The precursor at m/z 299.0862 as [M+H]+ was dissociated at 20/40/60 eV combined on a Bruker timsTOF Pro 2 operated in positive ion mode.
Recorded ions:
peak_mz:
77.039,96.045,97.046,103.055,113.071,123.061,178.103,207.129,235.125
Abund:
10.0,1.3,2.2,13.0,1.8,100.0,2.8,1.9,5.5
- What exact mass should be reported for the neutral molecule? 298.0787
- Precursor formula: C13H16FN2O3S+
- Give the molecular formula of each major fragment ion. 123.061 C8H8F+
- Propose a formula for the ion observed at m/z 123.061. C8H8F+
- Going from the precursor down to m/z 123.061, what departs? C5H8N2O3S
- What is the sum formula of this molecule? C13H15FN2O3S
- RDB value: 7
- Which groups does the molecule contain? sulfonamide; benzene ring; aryl fluoride
- Name: N-(3,4-dimethyl-1,2-oxazol-5-yl)-1-(2-fluoro-4-methylphenyl)methanesulfonamide
- Structure, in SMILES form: Cc1ccc(CS(=O)(=O)Nc2onc(C)c2C)c(F)c1
